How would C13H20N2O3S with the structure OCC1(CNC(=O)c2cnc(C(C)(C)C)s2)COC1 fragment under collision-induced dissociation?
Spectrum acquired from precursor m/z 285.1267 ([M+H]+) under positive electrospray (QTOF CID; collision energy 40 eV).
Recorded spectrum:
LARGE, >30%: 86.006 [C3H4NS+] 127.046 [C6H9NS+] 142.069 [C7H12NS+] 168.048 [C8H10NOS+] 197.075 [C9H13N2OS+] 255.117 [C12H19N2O2S+] 285.128 [C13H21N2O3S+]. MEDIUM, 5-30%: 83.991 [C3H2NS+] 112.022 126.038 [C6H8NS+] 140.054 [C7H10NS+] 141.012 [C5H5N2OS+] 182.052 [C8H10N2OS+] 225.107 [C11H17N2OS+] 240.093 [C11H16N2O2S+] 270.104 [C12H18N2O3S+].
